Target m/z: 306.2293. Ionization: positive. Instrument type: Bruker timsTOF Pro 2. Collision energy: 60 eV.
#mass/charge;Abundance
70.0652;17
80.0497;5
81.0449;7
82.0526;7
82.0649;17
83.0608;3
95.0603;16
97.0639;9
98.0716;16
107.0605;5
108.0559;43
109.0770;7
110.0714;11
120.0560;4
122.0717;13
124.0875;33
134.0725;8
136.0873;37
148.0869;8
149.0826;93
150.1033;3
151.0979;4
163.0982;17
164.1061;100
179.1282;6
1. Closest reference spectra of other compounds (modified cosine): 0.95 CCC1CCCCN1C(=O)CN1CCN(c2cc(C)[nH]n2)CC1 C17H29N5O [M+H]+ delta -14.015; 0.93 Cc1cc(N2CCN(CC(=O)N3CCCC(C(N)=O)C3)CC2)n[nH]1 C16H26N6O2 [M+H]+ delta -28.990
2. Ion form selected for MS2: [M+H]+
3. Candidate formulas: C16H27N5O (+1.5 ppm), C16H35NS2 (+3.1 ppm), C15H32ClN3O (-4.5 ppm), C13H31N5OS (-9.5 ppm); 7 CHNOPSFCl formulas within 10 ppm
4. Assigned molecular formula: C16H27N5O
5. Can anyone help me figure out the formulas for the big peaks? 149.0826 C7H9N4+, 136.0873 C7H10N3+, 108.0559 C5H6N3+
6. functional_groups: amide, tertiary amine, piperidine, piperazine, pyrazole
7. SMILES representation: Cc1cc(N2CCN(CC(=O)N3CCCC(C)C3)CC2)n[nH]1
